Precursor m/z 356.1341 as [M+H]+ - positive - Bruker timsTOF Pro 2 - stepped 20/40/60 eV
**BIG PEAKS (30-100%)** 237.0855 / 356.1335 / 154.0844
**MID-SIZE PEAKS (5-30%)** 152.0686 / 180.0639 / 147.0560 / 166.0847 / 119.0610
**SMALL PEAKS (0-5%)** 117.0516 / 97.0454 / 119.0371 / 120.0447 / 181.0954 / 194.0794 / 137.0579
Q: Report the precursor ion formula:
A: C15H17F3N5O2+
Q: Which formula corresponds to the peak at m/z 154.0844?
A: C6H11F3N+
Q: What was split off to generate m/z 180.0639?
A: C8H8N4O
Q: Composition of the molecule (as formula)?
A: C15H16F3N5O2
Q: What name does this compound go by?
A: 1-{2-oxo-2-[3-(trifluoromethyl)piperidin-1-yl]ethyl}-4-phenyl-4,5-dihydro-1H-1,2,3,4-tetrazol-5-one
Q: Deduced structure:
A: FC(F)(F)C1CCCN(C(=O)Cn2nnn(-c3ccccc3)c2=O)C1
